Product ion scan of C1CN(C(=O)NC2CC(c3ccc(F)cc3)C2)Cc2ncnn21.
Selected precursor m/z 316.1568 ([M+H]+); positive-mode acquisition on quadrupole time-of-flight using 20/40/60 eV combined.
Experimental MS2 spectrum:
m/z (Th) | height | annotation
316.157 | 97 | C16H19FN5O+
168.088 | 10 | C6H10N5O+
151.062 | 17 | C6H7N4O+
149.077 | 99 | C10H10F+
147.061 | 10 | C10H8F+
134.053 | 17 | C9H7F+
133.045 | 7 | C9H6F+
129.070 | 13 | C10H9+
128.062 | 7 | 
127.055 | 5 | C10H7+
125.083 | 14 | C5H9N4+
123.065 | 7 | 
121.045 | 5 | C8H6F+
110.036 | 5 | 
109.045 | 100 | C7H6F+
83.029 | 7 | 
